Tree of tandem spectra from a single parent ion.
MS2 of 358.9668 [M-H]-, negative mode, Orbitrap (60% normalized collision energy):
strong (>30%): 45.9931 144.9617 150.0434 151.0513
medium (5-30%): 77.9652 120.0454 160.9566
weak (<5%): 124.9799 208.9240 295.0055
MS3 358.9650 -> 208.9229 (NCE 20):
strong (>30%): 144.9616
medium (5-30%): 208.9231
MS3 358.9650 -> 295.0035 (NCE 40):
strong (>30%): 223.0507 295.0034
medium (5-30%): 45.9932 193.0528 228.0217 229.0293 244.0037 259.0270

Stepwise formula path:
C13H9Cl2N2O4S- -(C7H6N2O2)-> C6H3Cl2O2S-
State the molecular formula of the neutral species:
C13H10Cl2N2O4S
So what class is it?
Benzene and substituted derivatives / Sulfanilides
Tentative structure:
Cc1cc([N+](=O)[O-])ccc1NS(=O)(=O)c1cc(Cl)ccc1Cl
